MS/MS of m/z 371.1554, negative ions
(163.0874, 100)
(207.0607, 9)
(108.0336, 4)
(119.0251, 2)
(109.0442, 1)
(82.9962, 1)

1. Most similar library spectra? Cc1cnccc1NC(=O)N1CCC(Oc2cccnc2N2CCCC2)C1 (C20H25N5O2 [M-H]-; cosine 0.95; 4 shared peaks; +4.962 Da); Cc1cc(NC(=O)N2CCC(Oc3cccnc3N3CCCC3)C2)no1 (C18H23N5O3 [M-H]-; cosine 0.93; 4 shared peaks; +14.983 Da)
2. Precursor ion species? [M-H]-
3. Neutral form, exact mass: 372.1620
4. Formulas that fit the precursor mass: C19H24N4O2S (+1.8 ppm), C11H20N10O5 (+2.3 ppm), C14H24F4N4OS (+5.3 ppm); 83 CHNOPSFCl formulas within 10 ppm
5. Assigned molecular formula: C19H24N4O2S
6. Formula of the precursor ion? C19H23N4O2S-
7. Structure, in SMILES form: Cc1cscc1NC(=O)N1CCC(Oc2cccnc2N2CCCC2)C1
8. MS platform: Bruker timsTOF Pro 2
9. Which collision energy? stepped 20/40/60 eV
10. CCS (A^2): 187.1
